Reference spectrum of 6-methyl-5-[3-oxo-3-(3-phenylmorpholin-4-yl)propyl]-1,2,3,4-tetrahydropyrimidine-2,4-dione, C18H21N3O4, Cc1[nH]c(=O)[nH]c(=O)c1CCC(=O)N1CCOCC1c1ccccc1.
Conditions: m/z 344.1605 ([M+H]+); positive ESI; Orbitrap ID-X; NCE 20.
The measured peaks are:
181.0608 100
164.1070 64
224.1031 23
139.0503 7
44.0496 3
